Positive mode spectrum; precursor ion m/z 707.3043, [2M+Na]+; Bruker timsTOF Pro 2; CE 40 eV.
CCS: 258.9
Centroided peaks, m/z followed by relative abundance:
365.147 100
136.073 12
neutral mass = 342.1580
formula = C19H22N2O4
fragments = 365.147 C19H22N2NaO4+, 136.073 C6H11NNaO+
smiles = CC(C)N(CCC(=O)O)C(=O)c1ccc(OCc2ccccc2)nc1
